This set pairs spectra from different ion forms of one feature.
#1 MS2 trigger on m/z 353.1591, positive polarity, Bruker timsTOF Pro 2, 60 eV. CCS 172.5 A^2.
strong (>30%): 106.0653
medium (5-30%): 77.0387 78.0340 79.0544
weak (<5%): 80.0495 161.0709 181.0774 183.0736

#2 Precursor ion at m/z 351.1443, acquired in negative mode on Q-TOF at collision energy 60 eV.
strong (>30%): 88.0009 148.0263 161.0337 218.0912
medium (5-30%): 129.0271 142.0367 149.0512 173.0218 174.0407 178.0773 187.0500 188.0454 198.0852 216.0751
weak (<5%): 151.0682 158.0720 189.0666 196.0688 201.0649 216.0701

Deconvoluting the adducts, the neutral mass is 352.1518 from 353.1591 as [M+H]+, 352.1516 from 351.1443 as [M-H]-.
Composition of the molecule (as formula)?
C17H19F3N4O
Product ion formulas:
from the [M-H]- precursor, 218.0912 C9H11F3N3-, 216.0751 C9H9F3N3-, 187.0500 C8H6F3N2-, 161.0337 C6H4F3N2-, 148.0263 C5H3F3N2-
Compound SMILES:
CCc1cccnc1C(=O)N1CCCC(c2ncc(C(F)(F)F)[nH]2)C1
